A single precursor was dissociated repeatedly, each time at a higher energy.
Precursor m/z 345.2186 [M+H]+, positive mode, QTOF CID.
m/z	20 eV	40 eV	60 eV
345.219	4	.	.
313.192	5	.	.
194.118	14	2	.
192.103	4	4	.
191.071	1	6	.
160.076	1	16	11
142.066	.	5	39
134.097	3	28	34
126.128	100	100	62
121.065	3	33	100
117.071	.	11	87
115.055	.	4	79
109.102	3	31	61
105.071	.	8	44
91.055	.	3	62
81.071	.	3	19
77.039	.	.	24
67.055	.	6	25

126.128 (C8H16N+) rules the low-energy spectrum, and 121.065 (C8H9O+) rules the high-energy one.
Suggest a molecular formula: C20H28N2O3. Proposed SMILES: COC(=O)C(C)(CNC(=O)NC1CC12CCCCC2)c1ccccc1.
